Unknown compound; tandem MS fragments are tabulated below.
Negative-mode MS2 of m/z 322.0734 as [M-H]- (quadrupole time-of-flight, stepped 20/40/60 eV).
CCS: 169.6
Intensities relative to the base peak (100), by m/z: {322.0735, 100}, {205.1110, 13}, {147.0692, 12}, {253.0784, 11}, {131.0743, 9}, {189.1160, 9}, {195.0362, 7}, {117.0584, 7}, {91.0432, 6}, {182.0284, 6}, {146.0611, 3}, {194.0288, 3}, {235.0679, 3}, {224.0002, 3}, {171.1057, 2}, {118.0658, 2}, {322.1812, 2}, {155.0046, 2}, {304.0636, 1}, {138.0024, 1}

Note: [M-H]- assumed; M = 322.0734 + 1.0073 = 323.0807 Da.
65 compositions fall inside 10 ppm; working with C13H16F3NO3S (+1.2 ppm; RDBE 5).
Sub-formulas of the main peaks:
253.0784 C12H15NO3S-, loss of CF3
195.0362 C9H9NO2S-, loss of C4H6F3O
189.1160 C12H15NO-, loss of CF3O2S
182.0284 C8H8NO2S-, loss of C5H7F3O
131.0743 C9H9N-, loss of C4H6F3O3S
117.0584 C8H7N-, loss of C5H8F3O3S
91.0432 C6H5N-, loss of C7H10F3O3S
Likely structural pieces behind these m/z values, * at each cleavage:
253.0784 *S(=O)(=O)c1ccc(NC2CCC(O)CC2)cc1
189.1160 *c1ccc(NC2CCC(O)CC2)cc1
91.0432 *Nc1ccc(*)cc1
The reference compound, O=S(=O)(c1ccc(NC2CCC(O)CC2)cc1)C(F)(F)F, has the formula C13H16F3NO3S.
